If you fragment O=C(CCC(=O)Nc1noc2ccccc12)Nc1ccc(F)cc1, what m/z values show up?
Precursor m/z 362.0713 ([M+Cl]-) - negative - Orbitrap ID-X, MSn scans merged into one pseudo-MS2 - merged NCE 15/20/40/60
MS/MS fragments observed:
> 30 %: 110.041 [C6H5FN-] 133.040 [C7H5N2O-] 164.052 [C9H7FNO-] 192.046 [C10H7FNO2-]
5–30 %: 41.003 [C2HO-] 41.998 [CNO-] 95.030 [C6H4F-] 136.020 [C7H3FNO-] 162.036 326.093 [C17H13FN3O3-]
≤ 5 %: 90.035 [C6H4N-] 146.041 [C9H5FN-]
